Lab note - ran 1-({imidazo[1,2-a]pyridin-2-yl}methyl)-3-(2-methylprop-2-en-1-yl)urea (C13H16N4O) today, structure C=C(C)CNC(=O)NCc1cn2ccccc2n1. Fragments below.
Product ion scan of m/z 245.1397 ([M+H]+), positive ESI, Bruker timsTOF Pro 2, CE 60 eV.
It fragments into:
- 30-100%: 105.045 / 131.061 [C8H7N2+] / 78.035 [C5H4N+]
